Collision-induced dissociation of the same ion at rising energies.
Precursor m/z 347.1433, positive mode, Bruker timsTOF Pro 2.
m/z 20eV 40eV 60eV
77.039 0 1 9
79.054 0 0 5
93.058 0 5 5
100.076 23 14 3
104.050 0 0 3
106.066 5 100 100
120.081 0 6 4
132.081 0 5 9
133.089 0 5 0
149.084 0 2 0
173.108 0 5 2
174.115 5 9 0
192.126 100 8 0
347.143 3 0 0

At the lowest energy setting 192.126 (C11H16N2O+) is the base peak; at the highest, 106.066 (C7H8N+) is.
Fragmented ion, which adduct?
[M+H]+
Annotate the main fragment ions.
192.126 C11H16N2O+, 106.066 C7H8N+, 100.076 C5H10NO+
Neutral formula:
C18H22N2O3S
Structure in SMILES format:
CC(=O)NCCCN(c1ccccc1)S(=O)(=O)c1cccc(C)c1
